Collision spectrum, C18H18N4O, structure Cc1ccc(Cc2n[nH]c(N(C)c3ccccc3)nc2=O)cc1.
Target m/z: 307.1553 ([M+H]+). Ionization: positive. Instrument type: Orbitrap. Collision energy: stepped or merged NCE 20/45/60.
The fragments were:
m/z          rel. int.
307.1554     1.00
105.0695     0.25
133.0756     0.21
174.0659     0.17
187.0863     0.14
215.0926     0.07
132.0804     0.06
106.0647     0.06
118.0647     0.04
117.0568     0.03
159.0912     0.02
279.1603     0.02
79.0538      0.02
103.0538     0.02
92.0491      0.02
91.0538      0.02
